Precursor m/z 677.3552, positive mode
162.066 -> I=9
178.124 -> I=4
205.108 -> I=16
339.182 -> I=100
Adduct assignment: [2M+H]+
Formula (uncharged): C19H22N4O2
Q: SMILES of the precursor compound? CCN(C(=O)c1cnc2[nH]c(C)nc2c1)C(C)c1cccc(OC)c1
Which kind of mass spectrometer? Bruker timsTOF Pro 2
Which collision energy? stepped 20/40/60 eV
Collision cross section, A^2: 257.6
